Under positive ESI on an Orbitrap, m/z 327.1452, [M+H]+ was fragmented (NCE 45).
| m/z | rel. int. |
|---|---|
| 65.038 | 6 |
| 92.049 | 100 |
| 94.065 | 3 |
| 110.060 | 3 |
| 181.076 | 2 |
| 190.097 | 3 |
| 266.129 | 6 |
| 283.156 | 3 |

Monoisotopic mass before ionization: 326.1379. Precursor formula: C17H19N4O3+. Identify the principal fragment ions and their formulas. 283.156 C16H19N4O+, 92.049 C6H6N+. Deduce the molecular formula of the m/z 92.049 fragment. C6H6N+. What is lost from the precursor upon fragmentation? CO2 (carbon dioxide) to 283.156. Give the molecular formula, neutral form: C17H18N4O3. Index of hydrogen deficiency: 11. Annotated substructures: lactam; carbamate; pyridine. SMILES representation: O=C(NCc1ccnc(N2CCCC2=O)c1)OCc1cccnc1.
